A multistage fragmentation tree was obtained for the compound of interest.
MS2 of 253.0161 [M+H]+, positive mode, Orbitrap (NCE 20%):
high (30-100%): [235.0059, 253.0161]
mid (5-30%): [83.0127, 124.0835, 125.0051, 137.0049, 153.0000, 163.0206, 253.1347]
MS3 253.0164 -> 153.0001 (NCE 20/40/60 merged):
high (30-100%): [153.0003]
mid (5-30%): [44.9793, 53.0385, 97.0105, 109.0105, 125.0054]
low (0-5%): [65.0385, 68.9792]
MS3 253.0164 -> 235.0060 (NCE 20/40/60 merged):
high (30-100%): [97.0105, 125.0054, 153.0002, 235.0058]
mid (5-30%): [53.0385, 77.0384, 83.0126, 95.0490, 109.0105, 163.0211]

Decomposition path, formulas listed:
C11H9O5S+ -(H2O)-> C11H7O4S+
- Which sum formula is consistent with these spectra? C11H8O5S
- Give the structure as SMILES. O=C(O)c1ccoc1S(=O)(=O)c1ccccc1
